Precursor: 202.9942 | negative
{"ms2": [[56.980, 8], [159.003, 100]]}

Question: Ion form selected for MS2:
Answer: [M+Cl]-
Question: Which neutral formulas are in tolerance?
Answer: C6H2F2N4 (+0.3 ppm), C8H8O2S (+1.8 ppm)
Question: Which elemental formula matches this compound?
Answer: C8H8O2S
Question: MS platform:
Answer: Orbitrap ID-X
Question: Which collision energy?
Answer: NCE 20
